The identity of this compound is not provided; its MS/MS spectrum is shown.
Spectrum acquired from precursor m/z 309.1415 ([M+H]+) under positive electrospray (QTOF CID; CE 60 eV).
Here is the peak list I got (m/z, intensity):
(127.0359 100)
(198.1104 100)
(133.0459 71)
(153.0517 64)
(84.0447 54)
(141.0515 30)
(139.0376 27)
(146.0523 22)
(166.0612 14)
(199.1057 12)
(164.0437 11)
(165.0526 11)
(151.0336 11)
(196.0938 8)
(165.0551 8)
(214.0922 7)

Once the [M+H]+ adduct is accounted for, M = 309.1415 - 1.0073 = 308.1342 Da.
Q: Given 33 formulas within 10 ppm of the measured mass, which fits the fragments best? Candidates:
C16H18F2N2O2 +1.9 ppm, 99%
C16H21FN2OS -5.3 ppm, 89%
C9H15F3N8O +6.9 ppm, 83%
C11H16F4N6 -9.8 ppm, 82%
Evidence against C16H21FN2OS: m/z 139.0376 is matched only by C8H5F2+ from C16H18F2N2O2.
Most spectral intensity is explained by C16H18F2N2O2; it sits at +1.9 ppm with RDBE 8.
MS2 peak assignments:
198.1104 C11H14F2N+, loss of C5H5NO2
153.0517 C9H7F2+, loss of C7H12N2O2
146.0523 C10H7F+, loss of C6H12FN2O2
141.0515 C8H7F2+, loss of C8H12N2O2
139.0376 C8H5F2+, loss of C8H14N2O2
127.0359 C7H5F2+, loss of C9H14N2O2
84.0447 C4H6NO+, loss of C12H13F2NO
The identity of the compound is O=C1CC(C(=O)N2CCC(c3cccc(F)c3F)CC2)CN1, formula C16H18F2N2O2.
